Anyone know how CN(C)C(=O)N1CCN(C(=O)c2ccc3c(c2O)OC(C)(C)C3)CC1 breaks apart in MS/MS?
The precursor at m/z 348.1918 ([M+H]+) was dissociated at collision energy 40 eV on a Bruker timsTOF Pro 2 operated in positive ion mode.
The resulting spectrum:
- Abundant, 30-100%: 191.071 [C11H11O3+]
- Less abundant, 5-30%: 113.071 [C5H9N2O+] 149.024 [C8H5O3+] 158.129 [C7H16N3O+]
- Low abundance, 0-5%: 72.045 [C3H6NO+]
CCS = 187.0
